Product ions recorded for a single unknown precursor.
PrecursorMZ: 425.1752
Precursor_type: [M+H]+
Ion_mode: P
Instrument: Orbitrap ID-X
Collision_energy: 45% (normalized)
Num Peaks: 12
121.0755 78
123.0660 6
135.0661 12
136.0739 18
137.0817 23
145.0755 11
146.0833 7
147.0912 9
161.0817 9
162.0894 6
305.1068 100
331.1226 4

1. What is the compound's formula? C21H24N6O2S
2. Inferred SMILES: CCc1ccc(S(=O)(=O)c2cnc(N3CCN(c4ccccn4)CC3)nc2N)cc1
3. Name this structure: 5-(4-ETHYLBENZENESULFONYL)-2-[4-(PYRIDIN-2-YL)PIPERAZIN-1-YL]PYRIMIDIN-4-AMINE
